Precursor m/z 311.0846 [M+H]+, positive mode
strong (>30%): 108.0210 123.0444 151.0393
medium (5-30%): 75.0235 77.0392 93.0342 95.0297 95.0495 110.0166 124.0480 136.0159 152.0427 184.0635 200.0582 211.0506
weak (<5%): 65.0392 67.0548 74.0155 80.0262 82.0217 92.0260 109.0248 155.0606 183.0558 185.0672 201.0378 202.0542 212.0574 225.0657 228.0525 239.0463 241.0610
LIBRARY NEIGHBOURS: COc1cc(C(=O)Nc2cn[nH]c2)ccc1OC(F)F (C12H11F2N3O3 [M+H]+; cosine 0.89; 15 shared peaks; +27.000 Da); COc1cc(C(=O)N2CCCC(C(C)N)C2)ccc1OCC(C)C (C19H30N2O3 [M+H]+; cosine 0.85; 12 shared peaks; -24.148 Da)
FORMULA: C14H12F2N2O4
FRAGMENTS: 241.0610 C13H9N2O3+; 211.0506 C12H7N2O2+; 200.0582 C11H8N2O2+; 184.0635 C11H8N2O+; 151.0393 C8H7O3+; 123.0444 C7H7O2+; 95.0495 C6H7O+; 75.0235 C6H3+
SMILES: COc1cc(C(=O)Nc2cnccc2O)ccc1OC(F)F
INSTRUMENT: Bruker timsTOF Pro 2
COLLISION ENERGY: 60 eV
CCS: 173.4
